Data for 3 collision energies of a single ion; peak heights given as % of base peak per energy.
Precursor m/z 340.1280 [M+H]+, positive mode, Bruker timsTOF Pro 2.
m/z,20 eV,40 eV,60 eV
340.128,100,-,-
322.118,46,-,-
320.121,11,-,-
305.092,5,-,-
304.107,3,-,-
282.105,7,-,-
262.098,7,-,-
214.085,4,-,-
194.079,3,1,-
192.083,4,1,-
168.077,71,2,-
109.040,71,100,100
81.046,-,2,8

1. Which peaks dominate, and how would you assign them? 322.118 C16H15F3N3O+; 320.121 C16H16F2N3O2+; 168.077 C7H10N3O2+
2. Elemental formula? C16H16F3N3O2
3. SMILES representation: Cn1cnc(C(=O)N2CC(O)CC2c2ccccc2C(F)(F)F)c1
